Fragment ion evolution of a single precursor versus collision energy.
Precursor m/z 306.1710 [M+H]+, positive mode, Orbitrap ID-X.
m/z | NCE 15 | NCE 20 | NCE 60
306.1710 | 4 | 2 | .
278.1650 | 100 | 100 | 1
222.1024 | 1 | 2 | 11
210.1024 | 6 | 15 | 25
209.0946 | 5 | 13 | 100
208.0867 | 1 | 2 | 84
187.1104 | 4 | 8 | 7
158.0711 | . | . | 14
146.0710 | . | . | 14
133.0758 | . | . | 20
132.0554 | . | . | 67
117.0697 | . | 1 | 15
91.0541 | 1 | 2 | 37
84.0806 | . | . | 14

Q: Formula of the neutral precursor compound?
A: C18H19N5
Q: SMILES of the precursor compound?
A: c1ccc(-c2cn(-c3cccc(N4CCCCC4)n3)nn2)cc1
